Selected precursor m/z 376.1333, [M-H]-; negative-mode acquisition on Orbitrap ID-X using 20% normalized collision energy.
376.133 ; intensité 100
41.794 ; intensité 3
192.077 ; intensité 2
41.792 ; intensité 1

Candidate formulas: C18H23N3O4S (-0.9 ppm), C20H24ClNO4 (+3.2 ppm), C12H29Cl2N5O2S (-3.5 ppm), C9H22F3N9S2 (+3.7 ppm); 52 CHNOPSFCl formulas within 5 ppm. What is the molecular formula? C18H23N3O4S. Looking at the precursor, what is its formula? C18H22N3O4S-. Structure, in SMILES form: CCc1ccc(S(C)(=O)=O)cc1C(=O)Nc1cc(C2CCOCC2)[nH]n1.
